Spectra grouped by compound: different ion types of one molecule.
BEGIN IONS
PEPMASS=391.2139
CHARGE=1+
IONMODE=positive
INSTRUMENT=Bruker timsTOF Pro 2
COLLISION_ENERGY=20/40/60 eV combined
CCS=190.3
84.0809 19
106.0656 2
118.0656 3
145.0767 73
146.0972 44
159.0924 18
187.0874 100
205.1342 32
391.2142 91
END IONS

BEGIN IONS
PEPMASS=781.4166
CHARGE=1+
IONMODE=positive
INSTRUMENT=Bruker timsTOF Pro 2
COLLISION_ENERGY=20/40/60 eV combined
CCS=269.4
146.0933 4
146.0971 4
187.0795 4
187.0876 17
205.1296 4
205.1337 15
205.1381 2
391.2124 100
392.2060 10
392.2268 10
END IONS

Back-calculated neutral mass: 390.2066 from 391.2139 as [M+H]+; 390.2047 from 781.4166 as [2M+H]+.
What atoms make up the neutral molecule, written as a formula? C23H26N4O2
Annotated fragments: from the [M+H]+ precursor, 205.1342 C12H17N2O+; 187.0874 C11H11N2O+; 146.0972 C10H12N+; 145.0767 C9H9N2+; 84.0809 C5H10N+
Assigned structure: Cc1cccc2[nH]c(CCC(=O)N(C)C3CCCN(c4ccccc4)C3=O)nc12
